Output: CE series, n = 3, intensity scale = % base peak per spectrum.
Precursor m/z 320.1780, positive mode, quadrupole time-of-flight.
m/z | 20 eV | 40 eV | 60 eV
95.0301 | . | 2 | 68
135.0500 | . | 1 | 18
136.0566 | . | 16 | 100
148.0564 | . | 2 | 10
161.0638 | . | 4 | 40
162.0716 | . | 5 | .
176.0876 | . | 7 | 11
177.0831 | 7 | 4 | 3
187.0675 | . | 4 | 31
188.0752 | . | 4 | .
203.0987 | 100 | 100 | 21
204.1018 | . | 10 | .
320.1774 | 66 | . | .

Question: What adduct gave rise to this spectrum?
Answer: [M+H]+
Question: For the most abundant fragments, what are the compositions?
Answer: 203.0987 C12H12FN2+; 187.0675 C11H8FN2+; 95.0301 C6H4F+
Question: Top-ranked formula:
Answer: C17H22FN3O2
Question: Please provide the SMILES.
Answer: Cc1c(C(C)NC(=O)COC(C)C)cnn1-c1ccc(F)cc1
